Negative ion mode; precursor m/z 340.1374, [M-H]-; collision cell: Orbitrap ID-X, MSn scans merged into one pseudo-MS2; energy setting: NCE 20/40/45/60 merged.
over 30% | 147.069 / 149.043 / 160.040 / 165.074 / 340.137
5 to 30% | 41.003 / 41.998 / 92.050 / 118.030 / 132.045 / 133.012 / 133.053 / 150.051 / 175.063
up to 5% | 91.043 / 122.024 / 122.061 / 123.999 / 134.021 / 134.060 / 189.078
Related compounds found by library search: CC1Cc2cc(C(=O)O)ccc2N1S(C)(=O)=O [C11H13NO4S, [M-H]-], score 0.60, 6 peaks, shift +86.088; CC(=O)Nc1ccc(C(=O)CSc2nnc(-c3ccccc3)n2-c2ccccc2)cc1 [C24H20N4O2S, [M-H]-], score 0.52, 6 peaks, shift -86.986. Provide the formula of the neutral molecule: C20H23NO2S. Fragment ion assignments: 165.074 C10H13S-; 149.043 C9H9S-; 147.069 C9H9NO-. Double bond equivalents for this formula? 10. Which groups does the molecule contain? amide; ketone; thioether; benzene ring. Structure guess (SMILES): CC(=O)Nc1ccc(C(=O)CSc2ccc(C(C)(C)C)cc2)cc1. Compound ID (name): N-(4-{[(4-tert-butylphenyl)sulfanyl]acetyl}phenyl)acetamide.
